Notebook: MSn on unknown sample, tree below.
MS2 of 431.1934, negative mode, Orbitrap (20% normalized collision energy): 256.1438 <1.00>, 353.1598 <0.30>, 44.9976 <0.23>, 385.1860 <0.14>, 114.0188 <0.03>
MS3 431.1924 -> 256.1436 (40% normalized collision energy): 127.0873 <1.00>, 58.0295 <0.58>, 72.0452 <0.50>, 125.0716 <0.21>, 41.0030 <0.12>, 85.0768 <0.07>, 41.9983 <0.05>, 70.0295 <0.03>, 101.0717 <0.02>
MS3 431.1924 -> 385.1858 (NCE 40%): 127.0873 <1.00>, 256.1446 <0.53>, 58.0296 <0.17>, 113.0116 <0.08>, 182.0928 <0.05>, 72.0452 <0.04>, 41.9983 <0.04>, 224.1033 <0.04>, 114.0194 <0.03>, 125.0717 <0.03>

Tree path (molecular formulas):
C21H27N4O6- -(C6H9NO5)-> C15H18N3O-
C21H27N4O6- -(CH2O2)-> C20H25N4O4-
How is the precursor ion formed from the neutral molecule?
[M+HCOO]-
Suggest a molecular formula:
C20H26N4O4
What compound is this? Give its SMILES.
COC(=O)C(C)NC(=O)N1CCN(C(=O)CCc2c[nH]c3ccccc23)CC1
